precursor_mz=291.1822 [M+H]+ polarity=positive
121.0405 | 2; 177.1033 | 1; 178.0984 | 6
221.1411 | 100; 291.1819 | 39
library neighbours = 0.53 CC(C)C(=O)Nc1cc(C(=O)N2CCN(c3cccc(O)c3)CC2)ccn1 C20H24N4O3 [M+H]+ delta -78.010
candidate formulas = C15H22N4O2 (+2.2 ppm), C13H27N2O3P (-3.5 ppm), C10H22F4N4O (+6.7 ppm); 11 CHNOPSFCl formulas within 10 ppm
formula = C15H22N4O2
fragments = 221.1411 C11H17N4O+; 178.0984 C9H12N3O+
smiles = Cc1ncncc1C(=O)N1CCCN(C(=O)C(C)C)CC1
instrument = Bruker timsTOF Pro 2
collision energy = 20 eV
ccs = 167.4
